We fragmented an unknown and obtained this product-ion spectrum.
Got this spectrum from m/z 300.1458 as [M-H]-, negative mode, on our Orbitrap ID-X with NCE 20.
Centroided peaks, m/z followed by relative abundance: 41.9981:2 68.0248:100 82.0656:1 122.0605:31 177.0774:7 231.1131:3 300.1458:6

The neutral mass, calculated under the [M-H]- assumption, is 300.1458 + 1.0073 = 301.1531 Da.
Of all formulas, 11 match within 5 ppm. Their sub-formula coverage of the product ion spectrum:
C10H20ClN9 +0.2 ppm, 77%
C15H27NOS2 -1.1 ppm, 30%
C10H19F4N5O +1.7 ppm, 78%
C15H19N5O2 -2.7 ppm, 100%
Most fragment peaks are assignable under C15H19N5O2, so it is kept (-2.7 ppm, RDBE 9).
Reading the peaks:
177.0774 C8H9N4O-, loss of C7H9NO
122.0605 C7H8NO-, loss of C8H10N4O
68.0248 C2H2N3-, loss of C13H16N2O2
Proposed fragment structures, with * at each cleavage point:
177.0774 *C(=O)N1CCCC1Cn1cncn1
122.0605 *Nc1cccc(OC)c1
68.0248 *n1cncn1
Output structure c1(NC(=O)N2CCCC2Cn2cncn2)cccc(OC)c1, formula C15H19N5O2.
